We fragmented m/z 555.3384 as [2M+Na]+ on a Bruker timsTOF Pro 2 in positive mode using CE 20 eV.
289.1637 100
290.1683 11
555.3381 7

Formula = C13H22N4O2
Precursor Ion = C26H44N8NaO4+
Fragments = 289.1637 C13H22N4NaO2+
